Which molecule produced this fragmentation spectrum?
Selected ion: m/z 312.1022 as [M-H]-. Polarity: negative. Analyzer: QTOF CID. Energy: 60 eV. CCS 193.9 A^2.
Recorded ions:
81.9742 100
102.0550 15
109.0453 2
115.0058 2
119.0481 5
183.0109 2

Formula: C13H19N3O4S
Smiles: CCN(CC(=O)O)C1CC(NC(=O)c2cc(OC)ns2)C1
